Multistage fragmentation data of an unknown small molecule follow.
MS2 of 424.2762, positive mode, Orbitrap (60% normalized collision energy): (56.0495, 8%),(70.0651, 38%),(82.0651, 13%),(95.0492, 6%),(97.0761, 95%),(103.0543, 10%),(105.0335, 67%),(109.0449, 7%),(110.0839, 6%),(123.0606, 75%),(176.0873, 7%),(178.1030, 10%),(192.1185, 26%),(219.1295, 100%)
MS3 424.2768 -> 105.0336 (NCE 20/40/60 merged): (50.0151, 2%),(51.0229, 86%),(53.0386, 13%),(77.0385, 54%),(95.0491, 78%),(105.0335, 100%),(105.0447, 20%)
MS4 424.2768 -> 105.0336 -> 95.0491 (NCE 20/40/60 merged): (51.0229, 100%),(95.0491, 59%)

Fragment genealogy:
C26H35FN3O+ -(C19H30FN3)-> C7H5O+
Which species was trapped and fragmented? [M+H]+. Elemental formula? C26H34FN3O. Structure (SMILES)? CC(CN1CCN(CC(c2ccc(F)cc2)N2CCCC2)CC1)C(=O)c1ccccc1. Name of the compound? 3-{4-[2-(4-fluorophenyl)-2-(1-pyrrolidinyl)ethyl]-1-piperazinyl}-2-methyl-1-phenyl-1-propanone.
